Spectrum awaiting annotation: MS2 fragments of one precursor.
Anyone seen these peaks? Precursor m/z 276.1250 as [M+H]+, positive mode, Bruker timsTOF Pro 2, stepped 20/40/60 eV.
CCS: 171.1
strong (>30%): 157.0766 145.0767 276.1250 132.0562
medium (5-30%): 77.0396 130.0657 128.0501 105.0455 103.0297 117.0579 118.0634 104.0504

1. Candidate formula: C16H13N5
2. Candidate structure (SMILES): c1nn(-c2ccccc2)cc1CNc1ncccc1C#N
